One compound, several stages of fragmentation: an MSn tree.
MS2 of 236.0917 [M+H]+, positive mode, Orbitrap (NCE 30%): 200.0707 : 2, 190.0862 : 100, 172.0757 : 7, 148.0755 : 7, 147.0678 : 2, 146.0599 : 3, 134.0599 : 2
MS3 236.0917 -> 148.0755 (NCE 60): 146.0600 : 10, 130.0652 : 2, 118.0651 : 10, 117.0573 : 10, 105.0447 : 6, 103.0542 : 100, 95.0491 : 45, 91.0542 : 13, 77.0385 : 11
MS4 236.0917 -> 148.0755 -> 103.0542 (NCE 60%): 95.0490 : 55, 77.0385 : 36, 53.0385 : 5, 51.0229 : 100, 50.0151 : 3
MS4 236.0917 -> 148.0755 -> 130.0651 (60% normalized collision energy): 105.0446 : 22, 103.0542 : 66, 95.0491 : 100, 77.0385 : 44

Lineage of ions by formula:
C12H14NO4+ -(C3H4O3)-> C9H10NO+ -(CH3NO)-> C8H7+
C12H14NO4+ -(C3H4O3)-> C9H10NO+ -(H2O)-> C9H8N+
- Proposed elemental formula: C12H13NO4
- Proposed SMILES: CC(O)(CN1Cc2ccccc2C1=O)C(=O)O
